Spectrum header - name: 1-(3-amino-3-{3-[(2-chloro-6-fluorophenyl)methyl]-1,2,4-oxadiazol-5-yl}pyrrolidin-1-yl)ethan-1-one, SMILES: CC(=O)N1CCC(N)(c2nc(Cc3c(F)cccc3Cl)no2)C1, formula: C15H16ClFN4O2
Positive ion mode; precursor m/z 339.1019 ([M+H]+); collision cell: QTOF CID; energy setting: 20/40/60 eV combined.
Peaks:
68.050 4
85.076 100
98.060 5
127.087 96
143.006 38
150.059 3
155.082 4
161.097 3
213.023 6
280.065 3
297.091 7
310.076 9
339.102 33
